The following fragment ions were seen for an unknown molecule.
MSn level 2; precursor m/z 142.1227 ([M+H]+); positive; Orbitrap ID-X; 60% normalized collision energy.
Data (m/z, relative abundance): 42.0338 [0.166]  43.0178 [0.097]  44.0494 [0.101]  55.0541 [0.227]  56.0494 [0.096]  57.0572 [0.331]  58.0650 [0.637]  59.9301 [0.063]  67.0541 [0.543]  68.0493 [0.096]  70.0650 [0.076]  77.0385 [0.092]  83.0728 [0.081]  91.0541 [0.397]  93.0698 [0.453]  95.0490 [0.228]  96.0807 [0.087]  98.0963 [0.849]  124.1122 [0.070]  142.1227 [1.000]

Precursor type [M+H]+; M(neutral) = 142.1227 - 1.0073 = 141.1154 Da.
Exactly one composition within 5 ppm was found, C8H15NO, at +0.4 ppm and RDBE 2.
Annotated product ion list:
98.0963 C6H12N+, loss of C2H4O
95.0490 C6H7O+, loss of C2H9N
93.0698 C7H9+, loss of CH7NO
91.0541 C7H7+, loss of CH9NO
67.0541 C5H7+, loss of C3H9NO
58.0650 C3H8N+, loss of C5H8O
57.0572 C3H7N+, loss of C5H9O
Identification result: Tropine (C8H15NO) with SMILES CN1C2CCC1CC(O)C2.
Pathway, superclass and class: Alkaloids; Ornithine alkaloids; Tropane alkaloids
